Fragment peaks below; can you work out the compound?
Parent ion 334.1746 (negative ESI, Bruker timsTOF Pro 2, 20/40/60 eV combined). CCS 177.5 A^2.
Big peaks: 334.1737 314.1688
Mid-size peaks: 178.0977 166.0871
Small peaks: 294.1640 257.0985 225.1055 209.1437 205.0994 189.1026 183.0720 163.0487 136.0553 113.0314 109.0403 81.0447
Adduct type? [M-H]-
Suggest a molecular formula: C15H24F3N3O2
What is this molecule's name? N-{1-oxo-1-[4-(2,2,2-trifluoroethyl)piperazin-1-yl]propan-2-yl}cyclopentanecarboxamide
Top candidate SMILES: C1(C(=O)NC(C)C(=O)N2CCN(CC(F)(F)F)CC2)CCCC1
